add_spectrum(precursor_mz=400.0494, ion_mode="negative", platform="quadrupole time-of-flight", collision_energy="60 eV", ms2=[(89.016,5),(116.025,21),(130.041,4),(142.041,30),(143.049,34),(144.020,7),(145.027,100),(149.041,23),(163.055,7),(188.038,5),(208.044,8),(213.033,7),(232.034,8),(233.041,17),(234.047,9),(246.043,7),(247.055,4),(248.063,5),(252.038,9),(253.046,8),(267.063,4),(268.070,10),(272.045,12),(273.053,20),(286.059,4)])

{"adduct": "[M-H]-", "formula": "C15H11F4N5O2S", "smiles": "Cc1nnnn1-c1ccc(F)c(NS(=O)(=O)c2ccccc2C(F)(F)F)c1"}
